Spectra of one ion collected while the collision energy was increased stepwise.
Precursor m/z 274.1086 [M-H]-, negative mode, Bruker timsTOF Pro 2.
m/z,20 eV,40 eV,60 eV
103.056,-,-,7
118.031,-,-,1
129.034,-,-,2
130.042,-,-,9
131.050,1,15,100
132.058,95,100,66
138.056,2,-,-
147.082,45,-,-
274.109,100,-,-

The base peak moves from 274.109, C15H16NO4-, at the lowest energy to 131.050, C9H7O-, at the highest.
fragments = 147.082 C10H11O-, 132.058 C9H8O-, 131.050 C9H7O-
formula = C15H17NO4
smiles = COc1ccc(C2C(C(=O)O)CC(=O)N2C2CC2)cc1
